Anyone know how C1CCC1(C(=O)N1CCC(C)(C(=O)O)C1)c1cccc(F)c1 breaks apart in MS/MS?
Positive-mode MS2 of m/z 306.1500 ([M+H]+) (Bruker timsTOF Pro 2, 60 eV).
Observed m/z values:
83.0298 60
101.0393 343
109.0453 999
115.0551 61
121.0455 472
128.0624 49
129.0701 58
133.0455 104
134.0531 156
135.0605 66
147.0614 49
149.0769 87
CCS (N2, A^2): 166.7
